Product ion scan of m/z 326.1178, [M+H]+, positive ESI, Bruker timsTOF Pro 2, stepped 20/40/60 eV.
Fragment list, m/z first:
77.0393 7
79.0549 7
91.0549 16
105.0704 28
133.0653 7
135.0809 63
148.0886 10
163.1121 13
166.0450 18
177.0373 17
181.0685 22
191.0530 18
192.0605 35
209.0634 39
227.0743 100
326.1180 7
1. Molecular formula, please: C14H19N3O4S
2. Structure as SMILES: COc1cc(C(C)C)c(S(=O)(=O)Nc2nnc(C)o2)cc1C
